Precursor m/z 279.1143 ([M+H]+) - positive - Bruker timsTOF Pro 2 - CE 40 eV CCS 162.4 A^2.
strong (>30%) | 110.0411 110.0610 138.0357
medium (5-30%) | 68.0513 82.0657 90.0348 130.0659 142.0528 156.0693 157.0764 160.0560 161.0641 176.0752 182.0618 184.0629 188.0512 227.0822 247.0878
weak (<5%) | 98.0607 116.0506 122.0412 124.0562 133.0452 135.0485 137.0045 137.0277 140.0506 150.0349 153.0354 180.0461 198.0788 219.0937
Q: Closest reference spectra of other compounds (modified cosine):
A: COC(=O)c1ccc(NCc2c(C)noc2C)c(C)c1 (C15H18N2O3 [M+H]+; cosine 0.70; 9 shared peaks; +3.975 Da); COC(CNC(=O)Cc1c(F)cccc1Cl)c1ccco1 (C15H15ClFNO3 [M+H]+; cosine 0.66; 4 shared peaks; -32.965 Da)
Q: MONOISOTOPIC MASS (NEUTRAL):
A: 278.1067
Q: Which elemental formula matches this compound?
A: C14H15FN2O3
Q: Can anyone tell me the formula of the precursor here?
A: C14H16FN2O3+
Q: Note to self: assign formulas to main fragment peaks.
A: 247.0878 C13H12FN2O2+, 188.0512 C11H7FNO+, 184.0629 C11H8N2O+, 182.0618 C9H9FNO2+, 138.0357 C7H5FNO+, 110.0411 C6H5FN+, 82.0657 C5H8N+, 68.0513 C4H6N+
Q: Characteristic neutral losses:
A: CH4O (methanol) to 247.0878
Q: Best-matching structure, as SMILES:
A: COC(=O)c1ccc(F)c(NCc2c(C)noc2C)c1
